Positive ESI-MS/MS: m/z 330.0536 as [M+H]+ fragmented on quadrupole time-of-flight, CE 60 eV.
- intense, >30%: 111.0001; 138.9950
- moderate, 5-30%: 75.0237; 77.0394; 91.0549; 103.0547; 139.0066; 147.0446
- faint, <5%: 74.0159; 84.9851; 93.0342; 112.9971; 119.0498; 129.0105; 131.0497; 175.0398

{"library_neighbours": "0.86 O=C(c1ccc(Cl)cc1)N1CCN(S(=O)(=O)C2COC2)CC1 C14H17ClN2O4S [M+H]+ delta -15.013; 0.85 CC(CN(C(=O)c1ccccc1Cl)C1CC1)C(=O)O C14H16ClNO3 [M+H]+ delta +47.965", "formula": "C17H12ClNO4", "fragments": "138.9950 C7H4ClO+, 111.0001 C6H4Cl+, 103.0547 C8H7+, 91.0549 C7H7+, 75.0237 C6H3+", "rdbe": "12", "groups": "carboxylic acid, amide, benzene ring, furan, aryl chloride", "smiles": "O=C(NCc1c(C(=O)O)oc2ccccc12)c1ccccc1Cl", "name": "3-{[(2-chlorophenyl)formamido]methyl}-1-benzofuran-2-carboxylic acid"}
